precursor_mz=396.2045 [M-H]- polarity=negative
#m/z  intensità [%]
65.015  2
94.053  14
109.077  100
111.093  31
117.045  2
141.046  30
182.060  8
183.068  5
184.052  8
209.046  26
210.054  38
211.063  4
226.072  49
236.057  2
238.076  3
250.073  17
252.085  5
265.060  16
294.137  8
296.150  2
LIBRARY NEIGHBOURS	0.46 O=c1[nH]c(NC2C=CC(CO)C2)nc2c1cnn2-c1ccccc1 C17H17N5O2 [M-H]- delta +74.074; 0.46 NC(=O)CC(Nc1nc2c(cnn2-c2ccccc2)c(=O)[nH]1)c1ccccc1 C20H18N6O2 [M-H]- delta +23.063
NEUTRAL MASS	397.2114
CANDIDATE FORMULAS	C21H27N5O3 (+1.0 ppm), C14H33ClN7O2P (-1.0 ppm), C16H27F4N5O2 (+4.3 ppm), C26H27N3O (-9.2 ppm); 54 CHNOPSFCl formulas within 10 ppm
FORMULA	C21H27N5O3
SMILES	CC(C)CC(Nc1nc2c(cnn2-c2ccccc2)c(=O)[nH]1)C(=O)OC(C)(C)C
INSTRUMENT	Bruker timsTOF Pro 2
COLLISION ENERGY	60 eV
CCS	206.8
